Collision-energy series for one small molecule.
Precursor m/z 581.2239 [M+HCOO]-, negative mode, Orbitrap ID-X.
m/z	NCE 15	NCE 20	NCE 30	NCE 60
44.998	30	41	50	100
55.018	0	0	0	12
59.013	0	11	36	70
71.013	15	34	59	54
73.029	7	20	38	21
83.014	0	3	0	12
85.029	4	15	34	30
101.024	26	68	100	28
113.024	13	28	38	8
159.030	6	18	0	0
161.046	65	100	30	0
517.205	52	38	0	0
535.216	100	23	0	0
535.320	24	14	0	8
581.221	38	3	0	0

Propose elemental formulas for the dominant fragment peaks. 517.205 C27H33O10-; 161.046 C6H9O5-; 159.030 C6H7O5-; 113.024 C5H5O3-; 101.024 C4H5O3-; 85.029 C4H5O2-; 83.014 C4H3O2-; 73.029 C3H5O2-
Which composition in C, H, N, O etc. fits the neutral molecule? C27H36O11
Output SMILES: COc1ccc(C2Oc3c(OC)cc(CCCO)cc3C2COC2OC(CO)C(O)C(O)C2O)cc1OC
